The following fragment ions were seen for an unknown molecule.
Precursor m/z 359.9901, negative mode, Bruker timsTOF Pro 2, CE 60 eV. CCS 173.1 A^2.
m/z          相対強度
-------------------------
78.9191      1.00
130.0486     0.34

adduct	[M-H]-
formula	C13H16BrNO4S
smiles	O=C(O)C1CN(C(=O)CCCc2ccc(Br)s2)CCO1
